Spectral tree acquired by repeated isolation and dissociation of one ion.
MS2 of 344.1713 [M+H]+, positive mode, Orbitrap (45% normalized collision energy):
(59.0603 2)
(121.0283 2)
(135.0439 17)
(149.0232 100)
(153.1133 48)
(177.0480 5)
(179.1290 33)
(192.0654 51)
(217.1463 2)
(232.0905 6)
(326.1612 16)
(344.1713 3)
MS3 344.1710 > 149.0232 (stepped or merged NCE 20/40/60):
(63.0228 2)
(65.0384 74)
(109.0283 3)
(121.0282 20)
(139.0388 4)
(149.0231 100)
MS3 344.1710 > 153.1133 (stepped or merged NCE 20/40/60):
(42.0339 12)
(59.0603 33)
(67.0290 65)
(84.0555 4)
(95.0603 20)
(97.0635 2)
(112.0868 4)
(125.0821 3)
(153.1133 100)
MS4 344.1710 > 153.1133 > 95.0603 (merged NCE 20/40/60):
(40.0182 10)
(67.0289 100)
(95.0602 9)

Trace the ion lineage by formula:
C17H22N5O3+ -(C9H17N5)-> C8H5O3+
C17H22N5O3+ -(C10H9NO3)-> C7H13N4+ -(C2H6N2)-> C5H7N2+
- Composition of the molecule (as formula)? C17H21N5O3
- Inferred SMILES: CCNc1cc(NCCNC(=O)c2ccc3c(c2)OCO3)nc(C)n1
